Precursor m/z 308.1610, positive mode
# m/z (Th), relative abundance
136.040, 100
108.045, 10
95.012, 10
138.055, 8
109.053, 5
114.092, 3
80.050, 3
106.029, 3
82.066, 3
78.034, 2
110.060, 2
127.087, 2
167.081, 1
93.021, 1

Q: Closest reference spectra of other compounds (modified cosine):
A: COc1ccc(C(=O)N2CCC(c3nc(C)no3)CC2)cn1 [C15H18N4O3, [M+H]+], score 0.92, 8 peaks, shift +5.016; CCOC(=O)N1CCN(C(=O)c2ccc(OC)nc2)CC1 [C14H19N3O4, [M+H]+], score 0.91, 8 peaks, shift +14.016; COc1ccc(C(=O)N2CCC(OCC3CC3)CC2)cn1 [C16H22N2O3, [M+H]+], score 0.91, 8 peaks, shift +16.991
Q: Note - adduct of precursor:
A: [M+H]+
Q: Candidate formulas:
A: C15H21N3O4 (+1.7 ppm), C8H18F5N7 (-2.2 ppm), C18H20F3N (-3.5 ppm), C13H18FN7O (-6.4 ppm), C15H21F4NO (-7.2 ppm); 21 CHNOPSFCl formulas within 10 ppm
Q: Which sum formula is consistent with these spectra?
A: C15H21N3O4
Q: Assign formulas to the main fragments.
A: 138.055 C7H8NO2+, 136.040 C7H6NO2+, 114.092 C6H12NO+, 109.053 C6H7NO+, 108.045 C6H6NO+, 95.012 C5H3O2+, 80.050 C5H6N+
Q: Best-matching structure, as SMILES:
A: CNC(=O)C1(COC)CCCN1C(=O)c1ccc(OC)nc1
Q: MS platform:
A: Bruker timsTOF Pro 2
Q: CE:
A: 40 eV
Q: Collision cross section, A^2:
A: 173.7
